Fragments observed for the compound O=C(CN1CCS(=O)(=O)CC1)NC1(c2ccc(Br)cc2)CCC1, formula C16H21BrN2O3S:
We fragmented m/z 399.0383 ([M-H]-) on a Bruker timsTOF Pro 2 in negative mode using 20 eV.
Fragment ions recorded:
252.998/15%
279.011/6%
281.030/81%
282.029/2%
293.029/4%
293.034/3%
307.046/43%
335.078/23%
371.012/6%
399.038/100%
